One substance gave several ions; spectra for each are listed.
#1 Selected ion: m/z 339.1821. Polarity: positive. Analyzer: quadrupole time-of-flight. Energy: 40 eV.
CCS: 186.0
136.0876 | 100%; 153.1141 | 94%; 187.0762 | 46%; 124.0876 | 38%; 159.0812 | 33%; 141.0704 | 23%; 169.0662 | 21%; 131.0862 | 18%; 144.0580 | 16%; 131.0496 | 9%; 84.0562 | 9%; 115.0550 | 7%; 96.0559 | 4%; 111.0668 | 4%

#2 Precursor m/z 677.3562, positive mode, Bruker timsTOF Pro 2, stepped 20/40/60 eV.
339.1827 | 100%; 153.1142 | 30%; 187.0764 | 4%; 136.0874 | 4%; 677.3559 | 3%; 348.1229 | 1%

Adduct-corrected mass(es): 338.1748 from 339.1821 as [M+H]+; 338.1745 from 677.3562 as [2M+H]+.
1. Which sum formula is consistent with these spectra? C19H22N4O2
2. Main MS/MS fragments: from the [2M+H]+ precursor, 339.1827 C19H23N4O2+, 187.0764 C12H11O2+, 153.1142 C7H13N4+, 136.0874 C7H10N3+
3. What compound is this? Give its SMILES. Cc1nnc(CNC(=O)C2CC23CCOc2ccccc23)n1C1CC1
